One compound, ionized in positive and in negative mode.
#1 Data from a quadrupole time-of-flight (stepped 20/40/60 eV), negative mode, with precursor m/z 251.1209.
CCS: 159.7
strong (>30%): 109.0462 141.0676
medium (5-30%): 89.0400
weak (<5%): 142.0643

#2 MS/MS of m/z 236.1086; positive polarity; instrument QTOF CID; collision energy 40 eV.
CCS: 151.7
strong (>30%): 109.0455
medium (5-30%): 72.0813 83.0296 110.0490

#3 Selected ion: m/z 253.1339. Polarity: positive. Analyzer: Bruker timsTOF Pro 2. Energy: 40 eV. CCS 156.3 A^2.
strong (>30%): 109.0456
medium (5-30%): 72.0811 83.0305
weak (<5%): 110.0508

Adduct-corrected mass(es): 252.1282 from 251.1209 as [M-H]-, 252.1279 from 236.1086 as [M+H-NH3]+, 252.1266 from 253.1339 as [M+H]+.
Suggest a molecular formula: C13H17FN2O2
Note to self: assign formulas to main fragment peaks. from the [M+H-NH3]+ precursor, 109.0455 C7H6F+, 72.0813 C4H10N+
Annotation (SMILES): CC(C)(CNC(=O)Cc1cccc(F)c1)C(N)=O
Name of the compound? 3-[2-(3-fluorophenyl)acetamido]-2,2-dimethylpropanamide
